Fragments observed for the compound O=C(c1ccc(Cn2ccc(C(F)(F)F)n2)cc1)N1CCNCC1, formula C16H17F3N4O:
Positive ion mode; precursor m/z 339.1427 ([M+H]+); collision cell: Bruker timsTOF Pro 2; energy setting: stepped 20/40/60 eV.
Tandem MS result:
major: m/z 89.0387 [C7H5+] 253.0588 [C12H8F3N2O+]
moderate: m/z 105.0337 [C7H5O+] 155.0607 [C10H7N2+] 203.1185 [C12H15N2O+] 225.0637 [C11H8F3N2+] 339.1432 [C16H18F3N4O+]
CCS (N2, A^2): 181.8
